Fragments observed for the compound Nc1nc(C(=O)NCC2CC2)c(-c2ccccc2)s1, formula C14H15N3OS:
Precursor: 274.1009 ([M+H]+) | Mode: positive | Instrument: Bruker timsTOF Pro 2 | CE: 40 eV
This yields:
short [below 5%]: m/z 144.045, 161.006, 176.017, 186.002, 149.006
medium [5-30%]: m/z 121.011, 142.053, 131.061, 160.022
tall [above 30% of base peak]: m/z 203.028, 148.022, 133.011, 89.039, 175.033, 116.050
